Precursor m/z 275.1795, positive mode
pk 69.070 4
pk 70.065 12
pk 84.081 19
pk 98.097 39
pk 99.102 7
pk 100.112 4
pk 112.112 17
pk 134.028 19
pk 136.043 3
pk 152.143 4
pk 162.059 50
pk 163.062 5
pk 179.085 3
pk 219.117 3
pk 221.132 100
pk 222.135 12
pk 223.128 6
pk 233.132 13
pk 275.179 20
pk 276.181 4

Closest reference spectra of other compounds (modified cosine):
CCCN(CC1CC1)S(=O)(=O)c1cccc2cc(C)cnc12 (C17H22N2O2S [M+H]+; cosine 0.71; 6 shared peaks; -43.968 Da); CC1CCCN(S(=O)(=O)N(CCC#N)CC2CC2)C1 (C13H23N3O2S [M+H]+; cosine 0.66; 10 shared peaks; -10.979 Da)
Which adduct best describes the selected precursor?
[M+H]+
Formula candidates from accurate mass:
C8H21F3N6O (-2.4 ppm), C13H26N2O2S (+2.6 ppm), C18H23FO (-3.9 ppm); 9 CHNOPSFCl formulas within 10 ppm
MolecularFormula:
C13H26N2O2S
Notable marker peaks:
84.081 = tetrahydropyridinium (piperidine type)
Canonical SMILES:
C1CCN(S(=O)(=O)N(CCC)CC2CC2)CC1C
Which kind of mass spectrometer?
Bruker timsTOF Pro 2
CE:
20/40/60 eV combined
Collision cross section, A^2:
158.9
